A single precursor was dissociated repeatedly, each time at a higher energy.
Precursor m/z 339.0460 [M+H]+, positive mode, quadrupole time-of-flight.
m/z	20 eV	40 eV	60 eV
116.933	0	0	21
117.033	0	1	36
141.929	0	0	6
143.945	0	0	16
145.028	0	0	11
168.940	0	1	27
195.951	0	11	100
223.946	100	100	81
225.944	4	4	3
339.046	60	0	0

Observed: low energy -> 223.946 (C7H3BrN3O+) base peak; high energy -> 195.951 (C6H3BrN3+) base peak.
What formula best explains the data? C13H15BrN4O2. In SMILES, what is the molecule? CCOC1CCN(C(=O)c2cnn3cc(Br)cnc23)C1.
